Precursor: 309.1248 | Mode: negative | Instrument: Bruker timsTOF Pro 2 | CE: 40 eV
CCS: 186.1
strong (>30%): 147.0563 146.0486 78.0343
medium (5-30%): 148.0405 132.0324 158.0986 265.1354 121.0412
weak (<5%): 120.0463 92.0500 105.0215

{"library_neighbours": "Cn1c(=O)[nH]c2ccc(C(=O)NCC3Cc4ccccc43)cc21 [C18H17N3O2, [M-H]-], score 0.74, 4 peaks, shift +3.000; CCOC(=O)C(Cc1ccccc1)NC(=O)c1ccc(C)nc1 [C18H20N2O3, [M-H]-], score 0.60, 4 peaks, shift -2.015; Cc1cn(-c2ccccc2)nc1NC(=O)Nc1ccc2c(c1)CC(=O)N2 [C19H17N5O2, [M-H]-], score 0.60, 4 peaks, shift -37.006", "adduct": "[M-H]-", "formula": "C18H18N2O3", "fragments": "147.0563 C8H7N2O-, 146.0486 C8H6N2O-, 132.0324 C7H4N2O-", "smiles": "c1ccccc1CC(O)Cc1nc(-c2ccc(O)c(C)c2)no1"}
